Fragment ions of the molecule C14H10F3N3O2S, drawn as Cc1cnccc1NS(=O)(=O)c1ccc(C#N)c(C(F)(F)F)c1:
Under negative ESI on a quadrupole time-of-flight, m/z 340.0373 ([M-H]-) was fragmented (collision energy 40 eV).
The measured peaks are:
106.0540 7
107.0621 23
170.0228 62
184.0380 4
185.0519 20
186.0179 57
206.0725 10
209.0526 8
216.0572 49
229.0581 5
233.9845 3
236.0637 64
249.0648 8
254.0541 4
255.0614 9
256.0700 16
259.0485 13
274.0588 7
276.0757 100
340.0375 7
